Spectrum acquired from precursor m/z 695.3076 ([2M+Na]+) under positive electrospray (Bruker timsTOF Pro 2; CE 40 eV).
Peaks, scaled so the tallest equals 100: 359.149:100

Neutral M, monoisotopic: 336.1586
From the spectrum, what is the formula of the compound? C19H20N4O2
MS2 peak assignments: 359.149 C19H20N4NaO2+
